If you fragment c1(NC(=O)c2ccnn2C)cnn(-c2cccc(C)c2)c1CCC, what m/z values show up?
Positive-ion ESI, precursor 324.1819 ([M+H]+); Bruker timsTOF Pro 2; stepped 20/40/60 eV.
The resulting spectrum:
minor: m/z 118.0657 / 199.1227 [C13H15N2+] / 242.1297 [C14H16N3O+]
intermediate: m/z 91.0549 [C7H7+] / 160.1129
dominant: m/z 109.0402 [C5H5N2O+] / 324.1829 [C18H22N5O+]
